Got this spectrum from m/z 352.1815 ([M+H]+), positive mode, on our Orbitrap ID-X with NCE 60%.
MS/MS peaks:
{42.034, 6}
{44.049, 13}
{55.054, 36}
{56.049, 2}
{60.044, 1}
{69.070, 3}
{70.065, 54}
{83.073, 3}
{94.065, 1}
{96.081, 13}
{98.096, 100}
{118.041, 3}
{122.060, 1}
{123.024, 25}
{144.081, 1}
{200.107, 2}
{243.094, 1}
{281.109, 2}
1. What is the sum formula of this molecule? C21H22FN3O
2. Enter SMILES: CN1CCC(c2c[nH]c3ccc(NC(=O)c4ccc(F)cc4)cc23)CC1
